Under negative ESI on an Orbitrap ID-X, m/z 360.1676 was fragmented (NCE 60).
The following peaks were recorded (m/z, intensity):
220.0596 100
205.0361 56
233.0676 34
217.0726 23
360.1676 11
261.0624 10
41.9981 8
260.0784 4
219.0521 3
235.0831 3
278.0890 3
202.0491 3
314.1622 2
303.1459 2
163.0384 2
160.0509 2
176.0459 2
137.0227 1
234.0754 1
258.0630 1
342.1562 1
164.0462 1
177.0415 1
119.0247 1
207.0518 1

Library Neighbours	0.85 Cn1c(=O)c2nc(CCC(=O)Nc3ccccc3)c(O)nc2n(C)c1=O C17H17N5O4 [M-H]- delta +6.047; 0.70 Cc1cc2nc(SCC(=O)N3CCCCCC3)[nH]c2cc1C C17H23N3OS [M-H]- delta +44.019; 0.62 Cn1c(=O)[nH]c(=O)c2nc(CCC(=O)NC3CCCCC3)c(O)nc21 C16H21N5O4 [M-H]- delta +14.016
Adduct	[M-H]-
Neutral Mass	361.1750
Candidate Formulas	C17H23N5O4 (-0.4 ppm), C16H31Cl2F2NO (-0.6 ppm), C19H30Cl2FN (+2.6 ppm), C12H26F3N5O2S (-2.9 ppm), C18H19N9 (-4.1 ppm); 28 CHNOPSFCl formulas within 5 ppm
Formula	C17H23N5O4
Precursor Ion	C17H22N5O4-
Smiles	Cn1c(=O)c2nc(CCC(=O)NC3CCCCC3)c(=O)[nH]c2n(C)c1=O
